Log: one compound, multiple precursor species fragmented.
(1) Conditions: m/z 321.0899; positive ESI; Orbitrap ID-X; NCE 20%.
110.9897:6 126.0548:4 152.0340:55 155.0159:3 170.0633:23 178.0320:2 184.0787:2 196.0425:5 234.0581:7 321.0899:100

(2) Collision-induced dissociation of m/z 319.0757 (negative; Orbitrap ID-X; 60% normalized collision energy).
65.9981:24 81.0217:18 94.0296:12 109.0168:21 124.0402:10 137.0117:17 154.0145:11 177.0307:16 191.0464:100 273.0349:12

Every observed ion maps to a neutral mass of 320.0826 from 321.0899 as [M+H]+; 320.0830 from 319.0757 as [M-H]-.
Elemental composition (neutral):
C15H16N2O4S
Assign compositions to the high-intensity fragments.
from the [M+H]+ precursor, 196.0425 C9H10NO2S+, 170.0633 C8H12NOS+, 152.0340 C7H6NO3+, 126.0548 C6H8NO2+, 110.9897 C5H3OS+
Predicted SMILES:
COc1cc(=O)[nH]cc1C(=O)N1CCOC(c2ccsc2)C1
